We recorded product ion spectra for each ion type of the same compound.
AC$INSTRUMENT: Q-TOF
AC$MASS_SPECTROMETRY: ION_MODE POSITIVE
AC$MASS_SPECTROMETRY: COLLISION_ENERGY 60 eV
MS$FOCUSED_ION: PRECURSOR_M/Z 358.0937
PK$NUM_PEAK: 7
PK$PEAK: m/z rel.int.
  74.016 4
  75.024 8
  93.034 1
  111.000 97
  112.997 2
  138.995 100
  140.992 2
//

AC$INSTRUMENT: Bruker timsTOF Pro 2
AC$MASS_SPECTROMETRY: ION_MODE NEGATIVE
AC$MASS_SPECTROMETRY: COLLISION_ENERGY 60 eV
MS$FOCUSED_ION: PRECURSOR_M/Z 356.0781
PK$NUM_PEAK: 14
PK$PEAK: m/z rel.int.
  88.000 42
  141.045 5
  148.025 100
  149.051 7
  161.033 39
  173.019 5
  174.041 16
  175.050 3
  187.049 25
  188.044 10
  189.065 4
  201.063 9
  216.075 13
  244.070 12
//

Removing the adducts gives 357.0864 from 358.0937 as [M+H]+, 357.0854 from 356.0781 as [M-H]-.
- Anyone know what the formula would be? C16H15ClF3N3O
- Peak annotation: from the [M+H]+ precursor, 138.995 C7H4ClO+
- Tentative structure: O=C(c1ccccc1Cl)N1CCCC(c2ncc(C(F)(F)F)[nH]2)C1
- Structure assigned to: 1-(2-chlorobenzoyl)-3-[5-(trifluoromethyl)-1H-imidazol-2-yl]piperidine
